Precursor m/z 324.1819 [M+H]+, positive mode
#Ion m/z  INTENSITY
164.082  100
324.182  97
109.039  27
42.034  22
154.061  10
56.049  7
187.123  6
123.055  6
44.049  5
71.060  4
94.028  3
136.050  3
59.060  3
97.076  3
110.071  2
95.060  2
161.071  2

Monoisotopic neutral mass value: 323.1746. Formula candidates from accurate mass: C18H21N5O (0.0 ppm), C10H23ClFN9 (-0.8 ppm), C17H25NO5 (+4.2 ppm), C15H27F2NO2S (+4.8 ppm); 11 CHNOPSFCl formulas within 5 ppm. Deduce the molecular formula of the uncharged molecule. C18H21N5O. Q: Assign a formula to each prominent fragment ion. 187.123 C12H15N2+, 164.082 C8H10N3O+, 123.055 C6H7N2O+, 109.039 C5H5N2O+, 94.028 C5H4NO+, 56.049 C3H6N+, 44.049 C2H6N+, 42.034 C2H4N+. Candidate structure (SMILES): CC(C)c1nc2ccccc2n1C1CN(c2cc(=O)n(C)cn2)C1. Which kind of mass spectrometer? Orbitrap ID-X. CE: NCE 20/30/60 merged.
